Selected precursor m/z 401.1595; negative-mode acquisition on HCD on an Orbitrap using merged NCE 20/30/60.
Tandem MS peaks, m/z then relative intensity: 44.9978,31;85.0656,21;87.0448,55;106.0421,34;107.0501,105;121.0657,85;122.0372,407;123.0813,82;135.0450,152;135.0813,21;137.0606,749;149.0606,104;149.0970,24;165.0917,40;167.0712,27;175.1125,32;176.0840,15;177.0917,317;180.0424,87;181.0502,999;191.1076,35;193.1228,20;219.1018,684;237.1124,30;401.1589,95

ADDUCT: [M-H]-
NEUTRAL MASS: 402.1679
PRECURSOR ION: C22H25O7-
FRAGMENTS: 219.1018 C13H15O3-, 181.0502 C9H9O4-, 137.0606 C8H9O2-
FORMULA: C22H26O7
RDBE: 10
CLASS: Organoheterocyclic compounds > Azaphilones
GROUPS: ester, ketone, phenol, alcohol, methoxy, benzene ring
SMILES: CCCC1=CC2=C(CO1)C(=O)C(C)(O)C(OC(=O)c1c(C)cc(OC)cc1O)C2
